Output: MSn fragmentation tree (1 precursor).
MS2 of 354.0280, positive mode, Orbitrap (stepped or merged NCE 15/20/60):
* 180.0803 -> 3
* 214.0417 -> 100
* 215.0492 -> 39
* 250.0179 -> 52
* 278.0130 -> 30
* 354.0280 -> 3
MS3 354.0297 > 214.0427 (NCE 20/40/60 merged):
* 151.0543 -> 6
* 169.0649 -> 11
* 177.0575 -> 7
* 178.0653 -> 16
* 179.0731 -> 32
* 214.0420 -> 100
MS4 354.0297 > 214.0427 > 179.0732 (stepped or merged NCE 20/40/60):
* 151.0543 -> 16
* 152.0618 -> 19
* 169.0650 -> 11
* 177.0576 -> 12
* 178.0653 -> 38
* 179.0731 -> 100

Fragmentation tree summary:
C16H14Cl2NO4+ -(C3H5ClO4)-> C13H9ClN+ -(Cl)-> C13H9N+
What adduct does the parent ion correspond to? [M+H]+. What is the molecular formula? C16H13Cl2NO4. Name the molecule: Aceclofenac. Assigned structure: O=C(O)COC(=O)Cc1ccccc1Nc1c(Cl)cccc1Cl.
